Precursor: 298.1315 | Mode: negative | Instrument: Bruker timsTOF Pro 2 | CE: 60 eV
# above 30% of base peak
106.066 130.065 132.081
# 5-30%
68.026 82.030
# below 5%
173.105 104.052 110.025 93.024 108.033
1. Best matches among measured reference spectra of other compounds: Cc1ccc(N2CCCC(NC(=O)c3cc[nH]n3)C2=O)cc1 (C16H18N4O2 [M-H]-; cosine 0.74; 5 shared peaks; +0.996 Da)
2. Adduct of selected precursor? [M-H]-
3. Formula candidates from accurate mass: C15H17N5O2 (+1.8 ppm), C9H19F2N5O4 (-5.8 ppm), C10H23FN3O4P (-7.5 ppm), C12H21N5O2S (-9.4 ppm); 25 CHNOPSFCl formulas within 10 ppm
4. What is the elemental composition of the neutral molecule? C15H17N5O2
5. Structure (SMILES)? Cc1ccc(N2CCCC(NC(=O)c3c[nH]nn3)C2=O)cc1
